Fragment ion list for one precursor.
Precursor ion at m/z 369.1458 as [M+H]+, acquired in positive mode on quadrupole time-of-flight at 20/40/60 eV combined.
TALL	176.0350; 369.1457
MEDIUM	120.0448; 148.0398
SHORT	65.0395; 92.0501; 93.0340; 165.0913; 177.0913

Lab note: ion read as [M+H]+, so M = 369.1458 - 1.0073 = 368.1385 Da.
Mass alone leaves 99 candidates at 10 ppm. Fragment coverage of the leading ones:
C17H21FN2O6 +0.4 ppm, 99%
C13H20N8O3S +1.7 ppm, 99%
C11H22FN6O5P +3.2 ppm, 95%
C20H20N2O5 +3.5 ppm, 99%
Tied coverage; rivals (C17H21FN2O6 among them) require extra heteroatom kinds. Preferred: C20H20N2O5, +3.5 ppm, RDBE 12.
Working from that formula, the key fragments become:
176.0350 C9H6NO3+, loss of C11H15NO2
148.0398 C8H6NO2+, loss of C12H15NO3
120.0448 C7H6NO+, loss of C13H15NO4
92.0501 C6H6N+, loss of C14H15NO5
The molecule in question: 7-(6,7-dimethoxy-1,2,3,4-tetrahydroisoquinoline-2-carbonyl)-3-methyl-2,3-dihydro-1,3-benzoxazol-2-one (C20H20N2O5), SMILES COc1cc2c(cc1OC)CN(C(=O)c1cccc3c1oc(=O)n3C)CC2.
